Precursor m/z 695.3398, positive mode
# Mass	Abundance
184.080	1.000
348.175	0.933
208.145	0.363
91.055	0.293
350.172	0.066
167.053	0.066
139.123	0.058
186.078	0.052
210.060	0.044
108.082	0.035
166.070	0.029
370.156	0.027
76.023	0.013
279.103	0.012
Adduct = [2M+H]+
Formula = C18H25N3O2S
Fragments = 210.060 C10H12NO2S+, 208.145 C11H18N3O+, 184.080 C9H14NOS+, 167.053 C9H11OS+, 139.123 C8H15N2+, 108.082 C7H10N+, 91.055 C7H7+
Rdbe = 8
Groups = nitrile; urea; benzene ring
Smiles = N#CC1CCC(CNC(=O)NCCS(=O)Cc2ccccc2)CC1
Instrument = Bruker timsTOF Pro 2
Collision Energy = stepped 20/40/60 eV
Ccs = 255.4
